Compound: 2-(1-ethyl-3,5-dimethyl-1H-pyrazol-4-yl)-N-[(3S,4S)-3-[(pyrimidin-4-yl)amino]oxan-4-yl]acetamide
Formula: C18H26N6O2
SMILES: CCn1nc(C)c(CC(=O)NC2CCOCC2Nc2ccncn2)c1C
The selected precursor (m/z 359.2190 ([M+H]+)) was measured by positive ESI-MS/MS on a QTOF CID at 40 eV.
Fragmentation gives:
83.0493[26] "C5H7O+", 96.0560[39] "C4H6N3+", 108.0560[34] "C5H6N3+", 109.0765[180] "C6H9N2+", 137.1079[999] "C8H13N2+", 148.0875[48] "C8H10N3+", 160.0876[22] "C9H10N3+", 165.1029[58] "C9H13N2O+", 178.0981[148] "C9H12N3O+", 195.1249[187] "C9H15N4O+", 341.2093[78] "C18H25N6O+", 359.2202[36] "C18H27N6O2+"
Collision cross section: 186.0
